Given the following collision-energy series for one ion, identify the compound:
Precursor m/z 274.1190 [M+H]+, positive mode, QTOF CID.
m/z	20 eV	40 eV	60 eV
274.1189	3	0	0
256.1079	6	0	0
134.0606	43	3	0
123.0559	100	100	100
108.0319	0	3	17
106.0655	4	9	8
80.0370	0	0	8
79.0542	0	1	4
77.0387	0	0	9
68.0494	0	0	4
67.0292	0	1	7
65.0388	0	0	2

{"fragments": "134.0606 C8H8NO+, 123.0559 C6H7N2O+, 108.0319 C5H4N2O+", "formula": "C14H15N3O3", "smiles": "c1(NC(=O)c2cc(CC)[nH]n2)ccc(C)c(C(=O)O)c1"}
